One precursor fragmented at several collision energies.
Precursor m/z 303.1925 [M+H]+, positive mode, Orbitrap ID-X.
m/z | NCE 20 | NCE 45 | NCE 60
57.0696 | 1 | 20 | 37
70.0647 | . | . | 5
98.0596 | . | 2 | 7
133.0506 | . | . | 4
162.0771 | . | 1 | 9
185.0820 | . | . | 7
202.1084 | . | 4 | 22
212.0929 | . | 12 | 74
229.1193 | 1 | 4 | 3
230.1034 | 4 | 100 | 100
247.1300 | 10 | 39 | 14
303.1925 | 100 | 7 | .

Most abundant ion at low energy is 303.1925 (C15H23N6O+); at high energy it is 230.1034 (C11H12N5O+).
Fragments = 247.1300 C11H15N6O+, 230.1034 C11H12N5O+, 212.0929 C11H10N5+, 202.1084 C10H12N5+, 57.0696 C4H9+
Formula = C15H22N6O
Smiles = Cn1ncc2c(N3CCC(C(=O)NC(C)(C)C)C3)ncnc21
